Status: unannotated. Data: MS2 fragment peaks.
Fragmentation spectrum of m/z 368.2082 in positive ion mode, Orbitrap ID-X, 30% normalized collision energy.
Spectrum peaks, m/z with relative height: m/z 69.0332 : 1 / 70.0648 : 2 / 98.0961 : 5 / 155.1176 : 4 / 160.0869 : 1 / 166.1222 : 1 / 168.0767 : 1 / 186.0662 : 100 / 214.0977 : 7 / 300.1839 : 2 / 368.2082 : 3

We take [M+H]+, so the intact neutral weighs 368.2082 - 1.0073 = 367.2009 Da.
18 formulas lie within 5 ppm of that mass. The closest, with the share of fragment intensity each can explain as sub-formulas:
C11H27FN9O2P 0.0 ppm, 19%
C20H25N5O2 +0.3 ppm, 100%
C15H26ClN9 +2.6 ppm, 94%
m/z 155.1176 is explained by C20H25N5O2 as C8H15N2O+; no subformula of C15H26ClN9 matches it.
Top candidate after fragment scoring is C20H25N5O2 at +0.3 ppm with RDBE 11.
Going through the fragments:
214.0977 C12H12N3O+, loss of C8H14N2O
186.0662 C10H8N3O+, loss of C10H18N2O
155.1176 C8H15N2O+, loss of C12H11N3O
98.0961 C6H12N+, loss of C14H14N4O2
Final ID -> C(=O)(NC1CCN(C(=O)C2CC2)CC1C)c1cnn(-c2ccncc2)c1C | C20H25N5O2
